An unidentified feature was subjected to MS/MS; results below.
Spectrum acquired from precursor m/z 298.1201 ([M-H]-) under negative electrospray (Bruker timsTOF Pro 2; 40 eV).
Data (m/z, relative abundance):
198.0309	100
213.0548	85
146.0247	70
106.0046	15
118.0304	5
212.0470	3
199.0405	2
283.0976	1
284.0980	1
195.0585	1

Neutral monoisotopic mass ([M-H]-): 298.1201 + 1.0073 = 299.1274 Da
Even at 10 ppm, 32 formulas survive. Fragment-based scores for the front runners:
C9H17N9OS -1.0 ppm, 100%
C16H17N3O3 +1.3 ppm, 100%
C11H18ClN7O +4.1 ppm, 100%
C9H14FN9O2 +6.4 ppm, 100%
Parsimony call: C16H17N3O3 (+1.3 ppm, RDBE 10) beats C9H17N9OS, which covers the fragments equally but needs more heteroatom kinds.
Fragment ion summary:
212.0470 C11H6N3O2-, loss of C5H10O
198.0309 C10H4N3O2-, loss of C6H12O
146.0247 C8H4NO2-, loss of C8H12N2O
106.0046 C4N3O-, loss of C12H16O2
Matched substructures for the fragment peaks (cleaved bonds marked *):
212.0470 *Nc1oc(-c2ccc(OC)cc2)nc1C#N
198.0309 *Nc1oc(-c2ccc(O*)cc2)nc1C#N
106.0046 *Nc1oc(*)nc1C#N
Compound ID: 2-(4-methoxyphenyl)-5-{[(oxolan-2-yl)methyl]amino}-1,3-oxazole-4-carbonitrile; molecular formula C16H17N3O3; SMILES COc1ccc(-c2nc(C#N)c(NCC3CCCO3)o2)cc1
